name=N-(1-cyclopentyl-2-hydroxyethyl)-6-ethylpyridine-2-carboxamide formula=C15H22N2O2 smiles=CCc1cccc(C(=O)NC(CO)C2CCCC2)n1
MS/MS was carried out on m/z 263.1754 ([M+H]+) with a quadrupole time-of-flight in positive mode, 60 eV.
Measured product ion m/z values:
77.040 891
79.055 999
80.050 21
93.070 34
95.086 33
106.066 546
118.054 224
133.077 107
